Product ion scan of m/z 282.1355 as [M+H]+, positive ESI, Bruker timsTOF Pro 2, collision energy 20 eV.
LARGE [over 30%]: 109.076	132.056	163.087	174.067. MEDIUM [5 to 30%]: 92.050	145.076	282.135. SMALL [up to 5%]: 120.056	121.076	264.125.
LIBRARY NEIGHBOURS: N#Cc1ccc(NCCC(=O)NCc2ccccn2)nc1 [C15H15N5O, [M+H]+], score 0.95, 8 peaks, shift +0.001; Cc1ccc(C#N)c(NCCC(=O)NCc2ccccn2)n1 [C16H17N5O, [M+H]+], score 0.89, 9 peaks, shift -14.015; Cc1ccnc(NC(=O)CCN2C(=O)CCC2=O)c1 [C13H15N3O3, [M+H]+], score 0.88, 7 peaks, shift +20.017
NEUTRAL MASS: 281.1277
CANDIDATE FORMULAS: C12H24FNOS2 (-0.4 ppm), C15H15N5O (+2.0 ppm), C11H20FNO6 (+2.7 ppm), C13H20N3O2P (-3.9 ppm), C10H15F4N5 (+6.6 ppm); 18 CHNOPSFCl formulas within 10 ppm
FORMULA: C15H15N5O
PRECURSOR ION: C15H16N5O+
FRAGMENTS: 174.067 C9H8N3O+; 163.087 C9H11N2O+; 145.076 C9H9N2+; 132.056 C7H6N3+; 109.076 C6H9N2+
SMILES: N#Cc1cccnc1NCCC(=O)NCc1ccccn1
